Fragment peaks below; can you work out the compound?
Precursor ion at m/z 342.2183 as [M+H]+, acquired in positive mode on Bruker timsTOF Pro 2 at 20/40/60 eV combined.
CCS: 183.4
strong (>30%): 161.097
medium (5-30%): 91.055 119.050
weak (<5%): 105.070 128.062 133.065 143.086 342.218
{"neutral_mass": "341.2103", "precursor_ion": "C20H28N3O2+", "fragments": "161.097 C11H13O+; 119.050 C8H7O+; 91.055 C7H7+", "diagnostic_ions": "91.055 = benzyl/tropylium", "formula": "C20H27N3O2", "rdbe": "9", "groups": "secondary amine; benzene ring; imidazole", "name": "(2S,3S)-N-[(2,2-dimethyl-2,3-dihydro-1-benzofuran-5-yl)methyl]-2-(1-ethyl-1H-imidazol-2-yl)oxolan-3-amine", "smiles": "CCn1ccnc1C1OCCC1NCc1ccc2c(c1)CC(C)(C)O2"}
